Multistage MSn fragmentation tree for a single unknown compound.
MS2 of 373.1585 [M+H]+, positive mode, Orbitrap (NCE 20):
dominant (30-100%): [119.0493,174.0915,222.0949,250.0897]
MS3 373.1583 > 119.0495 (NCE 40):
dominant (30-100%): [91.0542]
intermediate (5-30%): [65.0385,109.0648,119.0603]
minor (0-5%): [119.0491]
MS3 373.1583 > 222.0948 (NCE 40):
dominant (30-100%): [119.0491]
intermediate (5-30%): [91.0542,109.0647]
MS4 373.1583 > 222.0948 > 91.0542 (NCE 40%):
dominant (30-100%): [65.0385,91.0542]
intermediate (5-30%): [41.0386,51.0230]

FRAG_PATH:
C20H25N2O3S+ -(C12H18N2O2S)-> C8H7O+
C20H25N2O3S+ -(C8H9NO2)-> C12H16NOS+ -(C5H9NOS)-> C7H7+
FORMULA	C20H24N2O3S
SMILES	COc1ccc(NC(=O)C(CCSC)NC(=O)c2ccc(C)cc2)cc1
